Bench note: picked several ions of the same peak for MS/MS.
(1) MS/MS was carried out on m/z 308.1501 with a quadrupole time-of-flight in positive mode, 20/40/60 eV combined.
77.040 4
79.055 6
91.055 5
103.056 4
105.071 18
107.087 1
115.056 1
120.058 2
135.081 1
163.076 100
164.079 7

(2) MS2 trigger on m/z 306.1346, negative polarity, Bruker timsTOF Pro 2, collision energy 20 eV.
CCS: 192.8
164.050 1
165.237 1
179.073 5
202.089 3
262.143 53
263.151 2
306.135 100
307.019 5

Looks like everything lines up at 307.1428 from 308.1501 as [M+H]+, 307.1419 from 306.1346 as [M-H]- neutral.
Formula	C16H21NO5
Fragments	from the [M-H]- precursor, 262.143 C15H20NO3-
Smiles	C1CN(C(=O)c2cc(C)c(OC)c(C)c2)C(CC(=O)O)CO1
Name	2-[4-(4-methoxy-3,5-dimethylbenzoyl)morpholin-3-yl]acetic acid
